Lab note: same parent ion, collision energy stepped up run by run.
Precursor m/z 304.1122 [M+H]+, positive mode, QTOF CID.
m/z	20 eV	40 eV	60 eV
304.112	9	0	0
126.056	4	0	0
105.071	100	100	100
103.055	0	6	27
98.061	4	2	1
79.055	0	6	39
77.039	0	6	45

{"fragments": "105.071 C8H9+, 103.055 C8H7+, 79.055 C6H7+, 77.039 C6H5+", "formula": "C15H17N3O2S", "smiles": "Cc1cccc(CSc2nnc(CN3CCCC3=O)o2)c1"}
